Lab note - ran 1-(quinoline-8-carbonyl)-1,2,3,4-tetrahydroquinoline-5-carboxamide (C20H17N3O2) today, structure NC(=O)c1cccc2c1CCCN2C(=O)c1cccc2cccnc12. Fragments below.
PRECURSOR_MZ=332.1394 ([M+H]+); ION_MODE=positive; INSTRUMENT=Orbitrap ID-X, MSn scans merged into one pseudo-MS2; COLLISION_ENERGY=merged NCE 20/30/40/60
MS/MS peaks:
<peaks>
51.0229/13
75.0228/19
77.0385/6
91.0541/9
95.0490/22
119.0490/16
128.0493/69
129.0446/15
146.0599/31
156.0442/100
174.0549/79
314.1289/7
</peaks>
